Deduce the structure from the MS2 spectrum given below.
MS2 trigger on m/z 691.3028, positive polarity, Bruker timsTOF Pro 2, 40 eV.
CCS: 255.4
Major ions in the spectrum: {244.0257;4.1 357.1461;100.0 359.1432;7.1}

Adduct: [2M+Na]+
Formula: C17H23ClN4O
Smiles: Cn1c(CNC(=O)N2CC(C)(C)C2(C)C)nc2cccc(Cl)c21
